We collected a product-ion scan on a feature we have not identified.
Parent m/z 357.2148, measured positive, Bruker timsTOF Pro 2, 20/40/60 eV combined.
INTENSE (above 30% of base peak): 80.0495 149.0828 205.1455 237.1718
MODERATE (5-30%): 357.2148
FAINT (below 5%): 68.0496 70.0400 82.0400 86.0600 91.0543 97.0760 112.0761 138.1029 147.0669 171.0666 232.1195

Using [M+H]+, the arithmetic 357.2148 - 1.0073 gives 356.2075 Da for M.
Taking C17H24N8O from the 39 candidates at 10 ppm (+0.6 ppm error, RDBE 10).
Diagnostic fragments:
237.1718 C12H21N4O+, loss of C5H4N4
205.1455 C11H17N4+, loss of C6H8N4O
149.0828 C7H9N4+, loss of C10H16N4O
82.0400 C3H4N3+, loss of C14H21N5O
80.0495 C5H6N+, loss of C12H19N7O
Output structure COC1CC(c2nnc3cnccn23)N(Cc2ncnn2CC(C)C)C1, formula C17H24N8O.
